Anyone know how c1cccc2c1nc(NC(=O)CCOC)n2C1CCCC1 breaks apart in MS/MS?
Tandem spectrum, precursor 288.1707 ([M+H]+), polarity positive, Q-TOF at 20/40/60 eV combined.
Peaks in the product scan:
92.050:6|134.072:100 C7H8N3+|146.072:10 C8H8N3+|160.053:19|188.083:6 C10H10N3O+|202.135:6 C12H16N3+|220.109:35 C11H14N3O2+|256.146:3 C15H18N3O+|288.171:77 C16H22N3O2+
